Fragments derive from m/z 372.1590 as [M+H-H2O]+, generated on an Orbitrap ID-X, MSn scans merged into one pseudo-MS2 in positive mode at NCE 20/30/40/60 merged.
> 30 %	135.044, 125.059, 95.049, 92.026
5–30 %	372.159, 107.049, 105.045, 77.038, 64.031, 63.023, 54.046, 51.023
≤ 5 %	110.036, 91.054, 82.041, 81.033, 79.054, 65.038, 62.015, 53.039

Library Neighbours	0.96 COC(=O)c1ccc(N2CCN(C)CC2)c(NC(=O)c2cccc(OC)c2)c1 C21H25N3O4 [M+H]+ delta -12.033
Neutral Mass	389.1627
Candidate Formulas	C24H23NO4 (-1.1 ppm), C18H24N5O3P (+1.6 ppm), C19H32ClNOS2 (+2.3 ppm), C14H25Cl2N9 (+3.3 ppm), C15H22F3N7S (+3.4 ppm); 48 CHNOPSFCl formulas within 5 ppm
Formula	C24H23NO4
Fragments	135.044 C8H7O2+; 107.049 C7H7O+; 95.049 C6H7O+; 92.026 C6H4O+; 77.038 C6H5+; 64.031 C5H4+; 63.023 C5H3+; 51.023 C4H3+
Diagnostic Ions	135.044 = methylenedioxybenzyl or methoxybenzoyl, 77.038 = phenyl
Smiles	COc1cccc(C(=O)Nc2cccc(OC(CC)C(=O)c3ccccc3)c2)c1
